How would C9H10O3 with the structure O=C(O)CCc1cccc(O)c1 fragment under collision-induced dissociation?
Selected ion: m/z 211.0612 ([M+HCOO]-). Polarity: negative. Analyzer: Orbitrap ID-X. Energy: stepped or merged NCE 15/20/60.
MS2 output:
above 30% of base peak at m/z 165.0556 [C9H9O3-].
5-30% at m/z 44.9978 [CHO2-] / 106.0421 [C7H6O-] / 119.0500 [C8H7O-] / 121.0657 [C8H9O-].
below 5% at m/z 121.0293.
